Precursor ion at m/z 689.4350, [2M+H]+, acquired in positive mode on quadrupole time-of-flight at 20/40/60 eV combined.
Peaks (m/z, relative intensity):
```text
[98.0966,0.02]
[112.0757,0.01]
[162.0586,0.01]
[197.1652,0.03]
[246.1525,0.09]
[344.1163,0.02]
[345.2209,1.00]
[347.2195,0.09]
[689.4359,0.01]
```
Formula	C17H32N2O3S
Groups	lactam; sulfonamide; piperidine
Smiles	C1CN(S(=O)(=O)CCC(C)(C)C)CCC1CN1CCCCC1=O
